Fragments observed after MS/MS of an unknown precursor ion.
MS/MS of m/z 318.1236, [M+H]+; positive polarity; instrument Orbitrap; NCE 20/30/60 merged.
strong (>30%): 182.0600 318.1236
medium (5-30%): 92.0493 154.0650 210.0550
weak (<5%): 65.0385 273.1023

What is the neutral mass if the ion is [M+H]+? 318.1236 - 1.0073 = 317.1163 Da.
Tolerance 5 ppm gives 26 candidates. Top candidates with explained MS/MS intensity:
C19H15N3O2 -0.3 ppm, 100%
C10H17FN7O2P -0.7 ppm, 100%
C9H13F2N9O2 +0.9 ppm, 100%
C16H16FN3O3 -3.9 ppm, 97%
C8H18ClF2N7O2 -4.8 ppm, 90%
Tie-break: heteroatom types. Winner C19H15N3O2 (-0.3 ppm, RDBE 14); runner-up C9H13F2N9O2 needs more element kinds.
Consistent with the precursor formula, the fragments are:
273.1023 C18H13N2O+, loss of formamide (or NH3 + CO) (CH3NO)
210.0550 C13H8NO2+, loss of C6H8N2
182.0600 C12H8NO+, loss of C7H8N2O
154.0650 C11H8N+, loss of C8H8N2O2
92.0493 C6H6N+, loss of C13H10N2O2
Structural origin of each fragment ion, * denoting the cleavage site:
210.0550 *C(=O)CN1C(=O)c2cccc3cccc1c23
182.0600 *CN1C(=O)c2cccc3cccc1c23
92.0493 *Cc1cccnc1
ID: O=C(CN1C(=O)c2cccc3cccc1c23)NCc1cccnc1  FORMULA: C19H15N3O2
